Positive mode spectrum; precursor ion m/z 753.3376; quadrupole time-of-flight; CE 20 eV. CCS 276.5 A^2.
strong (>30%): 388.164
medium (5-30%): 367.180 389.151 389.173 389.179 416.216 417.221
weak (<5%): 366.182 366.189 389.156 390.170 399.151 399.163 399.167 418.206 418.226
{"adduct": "[2M+Na]+", "neutral_mass": "365.1739", "formula": "C21H23N3O3", "fragments": "388.164 C21H23N3NaO3+", "rdbe": "12"}
